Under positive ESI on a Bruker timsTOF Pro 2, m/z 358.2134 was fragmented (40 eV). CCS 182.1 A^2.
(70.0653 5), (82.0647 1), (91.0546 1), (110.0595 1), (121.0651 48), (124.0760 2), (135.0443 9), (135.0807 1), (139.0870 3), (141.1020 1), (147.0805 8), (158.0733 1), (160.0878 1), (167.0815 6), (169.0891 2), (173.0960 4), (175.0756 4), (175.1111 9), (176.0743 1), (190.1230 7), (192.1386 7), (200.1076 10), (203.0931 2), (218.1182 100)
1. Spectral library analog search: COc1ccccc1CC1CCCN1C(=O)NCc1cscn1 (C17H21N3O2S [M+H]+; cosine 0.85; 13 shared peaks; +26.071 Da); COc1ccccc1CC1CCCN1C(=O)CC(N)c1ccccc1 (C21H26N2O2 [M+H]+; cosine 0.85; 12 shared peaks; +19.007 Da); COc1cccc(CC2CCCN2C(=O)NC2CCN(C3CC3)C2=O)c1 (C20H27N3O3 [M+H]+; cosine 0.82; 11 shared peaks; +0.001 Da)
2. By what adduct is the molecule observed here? [M+H]+
3. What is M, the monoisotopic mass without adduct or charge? 357.2052
4. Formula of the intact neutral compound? C20H27N3O3
5. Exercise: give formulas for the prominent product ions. 218.1182 C13H16NO2+; 200.1076 C13H14NO+; 192.1386 C12H18NO+; 190.1230 C12H16NO+; 175.1111 C12H15O+; 167.0815 C8H11N2O2+; 147.0805 C10H11O+; 121.0651 C8H9O+
6. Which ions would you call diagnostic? 121.0651 = methoxybenzyl, 70.0653 = pyrrolinium (proline/pyrrolidine immonium)
7. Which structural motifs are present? lactam, methoxy, urea, benzene ring, pyrrolidine
8. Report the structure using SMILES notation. COc1ccc(CC2CCCN2C(=O)NC2CCN(C3CC3)C2=O)cc1
